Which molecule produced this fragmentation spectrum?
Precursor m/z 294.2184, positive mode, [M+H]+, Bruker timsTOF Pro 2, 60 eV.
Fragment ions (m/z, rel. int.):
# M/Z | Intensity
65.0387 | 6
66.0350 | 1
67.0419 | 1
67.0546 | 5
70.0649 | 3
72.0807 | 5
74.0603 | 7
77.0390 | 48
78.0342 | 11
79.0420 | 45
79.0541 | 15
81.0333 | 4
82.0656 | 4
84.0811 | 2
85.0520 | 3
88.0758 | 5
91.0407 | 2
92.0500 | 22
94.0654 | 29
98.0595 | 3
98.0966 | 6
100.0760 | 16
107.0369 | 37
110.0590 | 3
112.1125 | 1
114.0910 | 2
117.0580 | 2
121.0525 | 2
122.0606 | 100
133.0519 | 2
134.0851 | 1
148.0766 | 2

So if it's [M+H]+, the molecule itself is 294.2184 - 1.0073 = 293.2111 Da.
Even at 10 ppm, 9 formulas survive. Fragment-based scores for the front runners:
C16H27N3O2 +2.7 ppm, 98%
C11H28ClN7 +5.6 ppm, 40%
C9H24FN9O +8.0 ppm, 39%
C16H27N3O2 (+2.7 ppm, RDBE 5) gives the best fit to the product ions.
Top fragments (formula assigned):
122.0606 C7H8NO+, loss of C9H20N2O
107.0369 C6H5NO+, loss of C10H23N2O
100.0760 C5H10NO+, loss of C11H18N2O; methylene-morpholinium
94.0654 C6H8N+, loss of C10H20N2O2
92.0500 C6H6N+, loss of C10H22N2O2
79.0541 C6H7+, loss of C10H21N3O2
79.0420 C5H5N+, loss of C11H23N2O2
78.0342 C5H4N+, loss of C11H24N2O2
77.0390 C6H5+, loss of C10H23N3O2
The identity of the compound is COc1cccc(CNCC2CN(CC(C)C)CCO2)n1, formula C16H27N3O2.
